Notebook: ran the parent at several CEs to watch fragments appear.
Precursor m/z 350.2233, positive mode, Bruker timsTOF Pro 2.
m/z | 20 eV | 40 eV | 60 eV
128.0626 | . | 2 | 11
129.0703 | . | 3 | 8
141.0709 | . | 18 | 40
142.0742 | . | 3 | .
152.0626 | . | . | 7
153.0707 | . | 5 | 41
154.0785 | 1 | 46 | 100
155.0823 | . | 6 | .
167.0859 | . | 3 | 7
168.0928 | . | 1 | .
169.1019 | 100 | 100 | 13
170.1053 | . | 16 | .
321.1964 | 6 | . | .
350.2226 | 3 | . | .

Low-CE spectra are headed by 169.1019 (C13H13+); high-CE spectra are headed by 154.0785 (C12H10+).
1. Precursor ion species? [M+H]+
2. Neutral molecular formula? C22H27N3O
3. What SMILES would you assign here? CCc1ccc2ccccc2c1CNCC1CCOC1c1ccnn1C
